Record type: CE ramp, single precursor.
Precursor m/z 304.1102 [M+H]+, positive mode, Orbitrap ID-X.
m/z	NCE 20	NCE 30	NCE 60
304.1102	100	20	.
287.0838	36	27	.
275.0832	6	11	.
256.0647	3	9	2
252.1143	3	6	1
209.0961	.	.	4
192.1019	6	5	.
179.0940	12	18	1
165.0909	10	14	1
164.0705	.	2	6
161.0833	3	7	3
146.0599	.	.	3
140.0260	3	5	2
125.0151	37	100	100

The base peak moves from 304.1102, C17H19ClNO2+, at the lowest energy to 125.0151, C7H6Cl+, at the highest.
{"fragments": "287.0838 C17H16ClO2+, 275.0832 C16H16ClO2+, 179.0940 C10H13NO2+, 165.0909 C10H13O2+, 125.0151 C7H6Cl+", "formula": "C17H18ClNO2", "smiles": "COc1cc2c(cc1OC)C(c1ccc(Cl)cc1)NCC2"}
